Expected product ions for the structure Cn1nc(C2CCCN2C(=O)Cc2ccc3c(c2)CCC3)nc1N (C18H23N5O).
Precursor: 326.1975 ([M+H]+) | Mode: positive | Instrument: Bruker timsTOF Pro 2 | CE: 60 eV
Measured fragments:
78.034,15;
91.055,44;
95.061,26;
99.067,64;
111.067,21;
115.055,17;
116.062,29;
129.070,12;
131.086,100;
136.075,9;
139.098,8;
151.098,90
CCS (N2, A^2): 184.0
